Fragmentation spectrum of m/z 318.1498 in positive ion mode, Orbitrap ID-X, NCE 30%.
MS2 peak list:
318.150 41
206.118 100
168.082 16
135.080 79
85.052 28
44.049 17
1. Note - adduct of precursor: [M+H]+
2. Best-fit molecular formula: C18H20FNO3
3. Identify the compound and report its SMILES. Cc1cc(C)cc(OCC(=O)NCCOc2ccc(F)cc2)c1
